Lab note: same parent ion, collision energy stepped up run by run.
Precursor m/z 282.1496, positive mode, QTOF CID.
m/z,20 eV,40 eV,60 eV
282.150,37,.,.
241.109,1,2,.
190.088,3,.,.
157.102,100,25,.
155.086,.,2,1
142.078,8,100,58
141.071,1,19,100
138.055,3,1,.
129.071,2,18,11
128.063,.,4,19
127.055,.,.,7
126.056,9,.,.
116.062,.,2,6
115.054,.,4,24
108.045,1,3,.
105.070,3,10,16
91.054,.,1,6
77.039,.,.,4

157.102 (C12H13+) is most intense at low collision energy but is overtaken by 141.071 (C11H9+) at high collision energy.
{"adduct": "[M+H-H2O]+", "fragments": "157.102 C12H13+, 142.078 C11H10+, 141.071 C11H9+, 129.071 C10H9+, 128.063 C10H8+, 115.054 C9H7+, 105.070 C8H9+", "formula": "C18H21NO3", "smiles": "Cc1ccc(C23CC2CN(C(=O)C2CCC2C(=O)O)C3)cc1"}
